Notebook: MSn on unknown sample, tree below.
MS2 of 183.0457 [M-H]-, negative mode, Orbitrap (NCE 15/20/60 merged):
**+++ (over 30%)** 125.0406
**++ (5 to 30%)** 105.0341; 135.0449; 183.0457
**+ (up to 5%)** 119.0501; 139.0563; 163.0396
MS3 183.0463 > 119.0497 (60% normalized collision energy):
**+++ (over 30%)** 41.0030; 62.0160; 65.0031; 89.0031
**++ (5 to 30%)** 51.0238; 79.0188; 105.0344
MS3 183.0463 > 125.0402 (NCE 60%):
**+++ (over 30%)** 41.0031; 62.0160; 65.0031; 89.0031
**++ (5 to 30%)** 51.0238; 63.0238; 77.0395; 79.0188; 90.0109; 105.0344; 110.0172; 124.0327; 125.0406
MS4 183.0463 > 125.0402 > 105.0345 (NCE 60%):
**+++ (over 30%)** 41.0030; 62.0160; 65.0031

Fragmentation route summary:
C9H8FO3- -(CHFO2)-> C8H7O-
C9H8FO3- -(C2H2O2)-> C7H6FO- -(FH)-> C7H5O-
1. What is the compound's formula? C9H9FO3
2. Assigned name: 2-(2-fluoro-5-methylphenoxy)acetic acid
3. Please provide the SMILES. Cc1ccc(F)c(OCC(=O)O)c1
